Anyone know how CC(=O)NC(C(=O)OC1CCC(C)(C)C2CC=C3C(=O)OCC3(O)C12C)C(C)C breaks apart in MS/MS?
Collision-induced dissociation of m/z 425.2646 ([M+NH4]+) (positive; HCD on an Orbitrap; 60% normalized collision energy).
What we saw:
│ mass │ height │ assignment │
│ 72.080 │ 99 │ C4H10N+ │
│ 91.054 │ 19 │ C7H7+ │
│ 114.091 │ 26 │ C6H12NO+ │
│ 117.070 │ 21 │ C9H9+ │
│ 118.086 │ 14 │ C5H12NO2+ │
│ 131.049 │ 21 │ C9H7O+ │
│ 131.085 │ 100 │ C10H11+ │
│ 133.028 │ 94 │ C8H5O2+ │
│ 143.085 │ 14 │ C11H11+ │
│ 145.101 │ 35 │ C11H13+ │
│ 161.059 │ 28 │ C10H9O2+ │
│ 231.138 │ 15 │ C15H19O2+ │
